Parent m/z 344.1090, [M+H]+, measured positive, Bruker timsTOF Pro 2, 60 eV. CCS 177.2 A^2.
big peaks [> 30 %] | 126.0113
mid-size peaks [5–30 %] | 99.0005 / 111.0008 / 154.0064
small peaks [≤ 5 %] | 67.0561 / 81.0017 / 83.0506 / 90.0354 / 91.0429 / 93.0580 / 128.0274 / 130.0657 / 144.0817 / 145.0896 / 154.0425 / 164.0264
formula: C16H22ClNO3S
smiles: N(C(=O)CC1(CS(C)(=O)=O)CC1)(c1ccc(Cl)cc1)C(C)C
name: N-(4-chlorophenyl)-2-[1-(methanesulfonylmethyl)cyclopropyl]-N-(propan-2-yl)acetamide
